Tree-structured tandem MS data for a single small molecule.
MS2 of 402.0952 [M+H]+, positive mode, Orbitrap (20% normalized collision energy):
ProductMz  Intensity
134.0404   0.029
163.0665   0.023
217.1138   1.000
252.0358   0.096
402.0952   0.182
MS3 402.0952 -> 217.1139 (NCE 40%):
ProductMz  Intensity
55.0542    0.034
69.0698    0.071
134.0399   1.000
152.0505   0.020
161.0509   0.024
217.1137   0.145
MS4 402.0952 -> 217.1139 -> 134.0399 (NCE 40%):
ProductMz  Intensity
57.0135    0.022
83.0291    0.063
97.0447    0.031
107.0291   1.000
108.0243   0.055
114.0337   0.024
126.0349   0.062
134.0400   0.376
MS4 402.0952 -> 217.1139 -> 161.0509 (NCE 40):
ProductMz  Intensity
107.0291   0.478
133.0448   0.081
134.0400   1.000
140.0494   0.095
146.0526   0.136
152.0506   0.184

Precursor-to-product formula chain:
C19H18ClFN5S+ -(C6H4ClN3S)-> C13H14FN2+ -(C5H9N)-> C8H5FN+
C19H18ClFN5S+ -(C6H4ClN3S)-> C13H14FN2+ -(C4H8)-> C9H6FN2+
Question: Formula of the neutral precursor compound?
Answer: C19H17ClFN5S
Question: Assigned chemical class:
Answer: Benzylpiperidines
Question: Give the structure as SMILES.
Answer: N#Cc1cc(CN2CCC(Nc3ncnc4sc(Cl)cc34)CC2)ccc1F
